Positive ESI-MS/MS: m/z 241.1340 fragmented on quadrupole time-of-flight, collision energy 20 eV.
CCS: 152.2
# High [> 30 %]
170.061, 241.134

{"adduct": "[M+H]+", "neutral_mass": "240.1263", "formula": "C15H16N2O", "fragments": "170.061 C11H8NO+", "smiles": "c1cc(C)nc2c(C(=O)N3CCCC3)cccc12"}
